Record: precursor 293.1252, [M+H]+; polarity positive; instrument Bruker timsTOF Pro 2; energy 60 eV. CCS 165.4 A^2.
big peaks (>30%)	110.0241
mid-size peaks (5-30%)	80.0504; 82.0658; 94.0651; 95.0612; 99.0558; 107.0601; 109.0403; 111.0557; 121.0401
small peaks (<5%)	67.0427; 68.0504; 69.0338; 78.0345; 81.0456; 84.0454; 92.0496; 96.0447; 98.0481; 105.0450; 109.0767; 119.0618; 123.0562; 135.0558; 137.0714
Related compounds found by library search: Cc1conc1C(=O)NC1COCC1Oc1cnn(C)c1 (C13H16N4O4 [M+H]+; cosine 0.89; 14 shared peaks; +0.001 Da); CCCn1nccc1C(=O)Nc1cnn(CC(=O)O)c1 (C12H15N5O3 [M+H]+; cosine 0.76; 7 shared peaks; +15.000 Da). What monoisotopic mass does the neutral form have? 292.1172. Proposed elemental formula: C13H16N4O4. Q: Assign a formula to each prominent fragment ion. 111.0557 C5H7N2O+, 110.0241 C5H4NO2+, 99.0558 C4H7N2O+. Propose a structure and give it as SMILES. Cc1cc(C(=O)NC2COCC2Oc2cnn(C)c2)no1.
